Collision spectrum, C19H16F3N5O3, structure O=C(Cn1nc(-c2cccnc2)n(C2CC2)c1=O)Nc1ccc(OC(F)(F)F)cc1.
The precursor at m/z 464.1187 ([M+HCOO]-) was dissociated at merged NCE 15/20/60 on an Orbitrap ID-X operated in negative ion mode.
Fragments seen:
41.9983 5 CNO-
82.0297 3
84.9906 17 CF3O-
111.0564 8
157.0646 3
172.0882 6
173.0471 3 C8H5N4O-
176.0331 25 C7H5F3NO-
201.0785 39 C10H9N4O-
231.0387 11
258.0262 39
418.1132 100 C19H15F3N5O3-
